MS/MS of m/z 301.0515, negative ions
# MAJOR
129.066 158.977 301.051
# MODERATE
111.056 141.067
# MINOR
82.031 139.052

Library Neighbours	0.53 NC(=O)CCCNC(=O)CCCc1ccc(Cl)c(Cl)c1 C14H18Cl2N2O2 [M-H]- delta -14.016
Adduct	[M-H]-
Candidate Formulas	C13H16Cl2N2O2 (-0.4 ppm), C12H10N6O2S (+0.6 ppm), C11H14F4O3S (-4.0 ppm); 64 CHNOPSFCl formulas within 10 ppm
Formula	C13H16Cl2N2O2
Smiles	O=C(NCCc1cccc(Cl)c1Cl)C1CC(O)CN1
Instrument	Bruker timsTOF Pro 2
Collision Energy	20/40/60 eV combined
Ccs	168.3
